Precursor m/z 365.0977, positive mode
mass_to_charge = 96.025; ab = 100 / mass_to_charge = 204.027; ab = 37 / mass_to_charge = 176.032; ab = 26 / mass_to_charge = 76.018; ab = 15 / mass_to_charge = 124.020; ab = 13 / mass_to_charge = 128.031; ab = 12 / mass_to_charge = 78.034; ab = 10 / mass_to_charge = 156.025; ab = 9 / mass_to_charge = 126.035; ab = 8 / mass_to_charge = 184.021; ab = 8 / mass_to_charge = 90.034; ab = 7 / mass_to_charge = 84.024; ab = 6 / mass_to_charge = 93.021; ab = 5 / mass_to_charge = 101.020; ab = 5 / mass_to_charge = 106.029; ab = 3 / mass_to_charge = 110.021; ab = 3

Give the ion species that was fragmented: [M+H]+. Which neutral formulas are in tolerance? C12H13ClN10O2 (-2.0 ppm), C15H11F3N6O2 (+2.4 ppm), C15H19F3N2OS2 (+3.7 ppm), C13H16N8OS2 (+4.3 ppm), C16H25ClO3S2 (-8.1 ppm); 137 CHNOPSFCl formulas within 10 ppm. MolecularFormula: C15H11F3N6O2. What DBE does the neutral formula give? 12. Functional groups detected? amide, benzene ring, pyridine, trifluoromethyl. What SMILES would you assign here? O=C(Nc1cccc(-n2cnnn2)c1)c1cccnc1OCC(F)(F)F. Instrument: Bruker timsTOF Pro 2. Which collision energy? 60 eV. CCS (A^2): 185.7.
